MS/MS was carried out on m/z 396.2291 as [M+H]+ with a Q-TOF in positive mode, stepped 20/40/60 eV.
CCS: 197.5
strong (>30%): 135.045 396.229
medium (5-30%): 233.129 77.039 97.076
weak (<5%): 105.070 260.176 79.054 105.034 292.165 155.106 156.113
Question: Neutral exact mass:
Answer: 395.2209
Question: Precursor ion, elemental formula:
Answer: C23H30N3O3+
Question: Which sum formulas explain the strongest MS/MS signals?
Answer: 233.129 C13H17N2O2+; 135.045 C8H7O2+; 77.039 C6H5+
Question: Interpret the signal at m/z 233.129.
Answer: C13H17N2O2+
Question: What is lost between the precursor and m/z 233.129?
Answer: C10H13NO
Question: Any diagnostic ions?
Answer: 135.045 = methylenedioxybenzyl or methoxybenzoyl, 77.039 = phenyl
Question: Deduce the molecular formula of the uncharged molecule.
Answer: C23H29N3O3
Question: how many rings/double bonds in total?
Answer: 11
Question: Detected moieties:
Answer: amide, tertiary amine, benzene ring, piperazine
Question: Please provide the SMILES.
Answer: CC(c1ccccc1)N(C)C(=O)CN1CCN(Cc2ccc3c(c2)OCO3)CC1
